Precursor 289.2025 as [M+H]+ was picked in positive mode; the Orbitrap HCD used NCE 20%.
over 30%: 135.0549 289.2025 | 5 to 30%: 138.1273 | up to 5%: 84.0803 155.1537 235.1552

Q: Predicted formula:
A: C16H24N4O
Q: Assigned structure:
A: O=C(CCc1cnccn1)NC1CCN(CC2CC2)CC1
